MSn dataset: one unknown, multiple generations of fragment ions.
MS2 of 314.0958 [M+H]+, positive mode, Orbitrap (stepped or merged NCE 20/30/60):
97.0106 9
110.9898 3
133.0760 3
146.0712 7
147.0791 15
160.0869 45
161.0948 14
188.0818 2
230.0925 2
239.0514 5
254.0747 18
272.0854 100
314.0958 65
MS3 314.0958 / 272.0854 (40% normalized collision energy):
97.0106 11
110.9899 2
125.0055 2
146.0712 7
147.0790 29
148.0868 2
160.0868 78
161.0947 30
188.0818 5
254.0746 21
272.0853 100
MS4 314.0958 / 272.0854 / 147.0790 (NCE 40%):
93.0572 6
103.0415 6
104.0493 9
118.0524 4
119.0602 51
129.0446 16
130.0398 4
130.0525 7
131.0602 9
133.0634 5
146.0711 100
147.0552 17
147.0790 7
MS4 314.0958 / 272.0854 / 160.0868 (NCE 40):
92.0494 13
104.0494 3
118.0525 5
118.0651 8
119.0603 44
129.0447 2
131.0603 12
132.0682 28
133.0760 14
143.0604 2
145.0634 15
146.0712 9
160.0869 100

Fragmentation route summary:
C16H16N3O2S+, minus C2H2O gives C14H14N3OS+, minus C6H5OS gives C8H9N3+
C16H16N3O2S+, minus C2H2O gives C14H14N3OS+, minus C5H4OS gives C9H10N3+
{"formula": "C16H15N3O2S", "smiles": "CC(=O)N=c1n(C)c2ccccc2n1CC(=O)c1cccs1"}
